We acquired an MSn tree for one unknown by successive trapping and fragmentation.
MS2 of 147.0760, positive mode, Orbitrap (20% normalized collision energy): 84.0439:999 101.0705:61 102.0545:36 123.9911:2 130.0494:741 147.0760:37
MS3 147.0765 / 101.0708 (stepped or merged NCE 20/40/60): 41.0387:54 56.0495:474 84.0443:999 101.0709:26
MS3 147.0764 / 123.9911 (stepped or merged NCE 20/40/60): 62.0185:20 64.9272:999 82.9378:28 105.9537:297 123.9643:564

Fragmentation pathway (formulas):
C5H11N2O3+, minus CH2O2 gives C4H9N2O+
C5H11N2O3+, minus CH11 gives C4N2O3+
Which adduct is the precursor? [M+H]+. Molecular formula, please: C5H10N2O3. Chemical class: Amino acids, peptides, and analogues. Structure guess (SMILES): NC(=O)CCC(N)C(=O)O. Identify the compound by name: glutamine.
